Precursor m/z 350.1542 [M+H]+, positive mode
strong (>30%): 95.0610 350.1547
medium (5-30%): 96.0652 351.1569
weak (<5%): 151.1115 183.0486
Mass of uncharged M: 349.1460. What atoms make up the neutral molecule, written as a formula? C17H23N3O3S. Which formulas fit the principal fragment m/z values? 95.0610 C5H7N2+. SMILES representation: COc1cc(C)c(S(=O)(=O)N(Cc2nccn2C)C2CC2)cc1C. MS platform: Bruker timsTOF Pro 2. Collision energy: 20 eV. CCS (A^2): 181.4.
